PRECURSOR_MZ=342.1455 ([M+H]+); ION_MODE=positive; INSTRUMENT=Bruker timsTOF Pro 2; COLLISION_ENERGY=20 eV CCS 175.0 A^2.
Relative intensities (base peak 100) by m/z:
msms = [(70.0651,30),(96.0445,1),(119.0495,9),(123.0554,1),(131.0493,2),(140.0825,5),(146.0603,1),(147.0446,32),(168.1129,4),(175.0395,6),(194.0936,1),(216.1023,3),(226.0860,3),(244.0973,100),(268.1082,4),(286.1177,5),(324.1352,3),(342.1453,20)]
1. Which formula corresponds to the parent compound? C18H19N3O4
2. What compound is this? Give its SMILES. CCc1nc(C2CCCN2C(=O)C2Cc3ccccc3C(=O)O2)no1
